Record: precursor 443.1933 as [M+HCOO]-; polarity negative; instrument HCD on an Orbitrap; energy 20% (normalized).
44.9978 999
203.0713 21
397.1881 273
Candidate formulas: C19H34ClF2O2P (-0.5 ppm), C21H26N4O4 (-0.8 ppm), C16H27ClN8O2 (+1.4 ppm), C22H27FN4S (+2.6 ppm); 44 CHNOPSFCl formulas within 5 ppm. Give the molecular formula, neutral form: C21H26N4O4. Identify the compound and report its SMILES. CC(=O)Nc1cnn(C2CCN(C(=O)COc3cccc4c3OC(C)(C)C4)C2)c1.
